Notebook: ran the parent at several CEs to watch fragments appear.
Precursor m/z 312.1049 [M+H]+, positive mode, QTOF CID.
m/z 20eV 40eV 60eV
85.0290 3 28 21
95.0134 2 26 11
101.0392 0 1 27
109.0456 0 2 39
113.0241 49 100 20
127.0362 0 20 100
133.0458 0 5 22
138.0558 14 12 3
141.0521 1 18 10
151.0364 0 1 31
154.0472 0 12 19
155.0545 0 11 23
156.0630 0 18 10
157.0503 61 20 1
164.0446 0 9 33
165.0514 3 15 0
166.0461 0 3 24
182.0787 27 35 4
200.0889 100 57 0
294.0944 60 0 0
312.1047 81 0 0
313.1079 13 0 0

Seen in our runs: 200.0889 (C10H12F2NO+) tops the low-energy scan, 127.0362 (C7H5F2+) tops the high-energy scan.
Question: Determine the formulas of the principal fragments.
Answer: 294.0944 C15H14F2NO3+, 200.0889 C10H12F2NO+, 182.0787 C10H10F2N+, 166.0461 C9H6F2N+, 165.0514 C10H7F2+, 164.0446 C10H6F2+, 157.0503 C7H9O4+, 156.0630 C8H8F2N+
Question: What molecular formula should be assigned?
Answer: C15H15F2NO4
Question: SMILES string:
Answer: Fc1ccc(C2CN(C(=O)C3CC3C(=O)O)CCO2)cc1F
